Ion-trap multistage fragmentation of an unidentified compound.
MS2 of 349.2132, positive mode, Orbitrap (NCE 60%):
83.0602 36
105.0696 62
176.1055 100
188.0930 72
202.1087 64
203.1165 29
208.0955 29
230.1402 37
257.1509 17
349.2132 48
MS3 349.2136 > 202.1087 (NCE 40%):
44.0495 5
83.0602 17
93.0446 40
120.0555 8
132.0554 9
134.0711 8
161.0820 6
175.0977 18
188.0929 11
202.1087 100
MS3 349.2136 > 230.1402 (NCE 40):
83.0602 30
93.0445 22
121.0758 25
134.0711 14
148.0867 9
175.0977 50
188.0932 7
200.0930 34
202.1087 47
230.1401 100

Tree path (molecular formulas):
C20H25N6+ -(C10H13N)-> C10H12N5+
C20H25N6+ -(C8H9N)-> C12H16N5+
{"adduct": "[M+H]+", "formula": "C20H24N6", "smiles": "Cc1nccn1-c1cc(N2CCN(CCc3ccccc3)CC2)ncn1"}
